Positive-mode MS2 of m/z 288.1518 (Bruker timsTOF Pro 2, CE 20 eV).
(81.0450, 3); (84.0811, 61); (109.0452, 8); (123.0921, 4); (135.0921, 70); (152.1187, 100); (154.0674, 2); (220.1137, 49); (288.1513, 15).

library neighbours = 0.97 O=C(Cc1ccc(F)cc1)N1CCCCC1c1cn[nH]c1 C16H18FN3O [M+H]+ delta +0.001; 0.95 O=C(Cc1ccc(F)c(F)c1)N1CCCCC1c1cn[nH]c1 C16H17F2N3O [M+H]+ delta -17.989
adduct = [M+H]+
neutral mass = 287.1434
candidate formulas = C16H18FN3O (+3.9 ppm), C8H22FN5O3S (+6.2 ppm), C12H24ClF2NO2 (-6.4 ppm), C19H17N3 (+7.9 ppm), C7H22ClN7O3 (-9.5 ppm); 16 CHNOPSFCl formulas within 10 ppm
formula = C16H18FN3O
fragments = 220.1137 C13H15FNO+, 152.1187 C8H14N3+, 135.0921 C8H11N2+, 123.0921 C7H11N2+, 109.0452 C7H6F+, 84.0811 C5H10N+, 81.0450 C4H5N2+
smiles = O=C(Cc1ccccc1F)N1CCCCC1c1cn[nH]c1
